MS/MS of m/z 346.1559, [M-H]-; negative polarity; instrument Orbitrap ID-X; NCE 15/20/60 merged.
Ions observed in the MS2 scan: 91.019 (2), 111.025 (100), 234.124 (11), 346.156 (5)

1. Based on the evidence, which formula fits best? C18H22FN3O3
2. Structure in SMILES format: c1(F)ccccc1OCCC(=O)NC1CC(Cn2ccnc2)CC1O
3. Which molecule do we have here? rac-3-(2-fluorophenoxy)-N-[(1R,2R)-2-hydroxy-4-[(1H-imidazol-1-yl)methyl]cyclopentyl]propanamide
